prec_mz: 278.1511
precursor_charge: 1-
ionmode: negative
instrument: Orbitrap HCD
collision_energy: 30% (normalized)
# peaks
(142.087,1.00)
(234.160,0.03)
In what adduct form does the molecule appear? [M-H]-. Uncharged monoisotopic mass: 279.1583. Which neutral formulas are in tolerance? C14H21N3O3 (+0.3 ppm), C9H22ClN7O (+3.4 ppm), C8H22N7O2P (+4.0 ppm); 5 CHNOPSFCl formulas within 5 ppm. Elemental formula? C14H21N3O3. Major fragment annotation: 142.087 C7H12NO2-. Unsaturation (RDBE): 6. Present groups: carboxylic acid, amide, piperidine, pyrazole. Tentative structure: Cc1n[nH]c(C)c1CC(=O)N1CCCCC1CC(=O)O.
